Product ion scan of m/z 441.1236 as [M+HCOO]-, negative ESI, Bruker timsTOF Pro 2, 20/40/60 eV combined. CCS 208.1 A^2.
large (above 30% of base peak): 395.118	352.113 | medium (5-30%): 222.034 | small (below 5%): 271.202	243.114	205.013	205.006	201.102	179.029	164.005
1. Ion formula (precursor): C21H21N4O5S-
2. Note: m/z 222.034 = C9H8N3O2S-
3. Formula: C20H20N4O3S
4. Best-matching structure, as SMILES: NC(=O)C1(c2ccccc2)CCN(C(=O)CCc2nc(-c3cccs3)no2)C1
